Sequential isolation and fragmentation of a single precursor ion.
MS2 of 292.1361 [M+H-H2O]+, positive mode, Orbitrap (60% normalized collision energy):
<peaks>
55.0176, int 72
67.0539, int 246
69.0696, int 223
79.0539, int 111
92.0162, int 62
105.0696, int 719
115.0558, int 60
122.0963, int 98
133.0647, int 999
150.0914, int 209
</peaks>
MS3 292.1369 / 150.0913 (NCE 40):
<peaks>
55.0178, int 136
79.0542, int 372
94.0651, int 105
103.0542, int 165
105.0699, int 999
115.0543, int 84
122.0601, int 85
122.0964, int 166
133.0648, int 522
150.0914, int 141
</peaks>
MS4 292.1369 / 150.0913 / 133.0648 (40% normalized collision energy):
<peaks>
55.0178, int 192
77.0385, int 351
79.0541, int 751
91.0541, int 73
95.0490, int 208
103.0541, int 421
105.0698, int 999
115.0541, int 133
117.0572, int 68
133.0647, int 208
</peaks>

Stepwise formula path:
C16H22NO2S+, minus C7H10OS gives C9H12NO+, minus H3N gives C9H9O+
Based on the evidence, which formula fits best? C16H23NO3S. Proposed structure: O=C(CSC1CCCC1)NCC1(O)CCCc2occc21. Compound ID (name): 2-(cyclopentylsulfanyl)-N-[(4-hydroxy-4,5,6,7-tetrahydro-1-benzofuran-4-yl)methyl]acetamide.
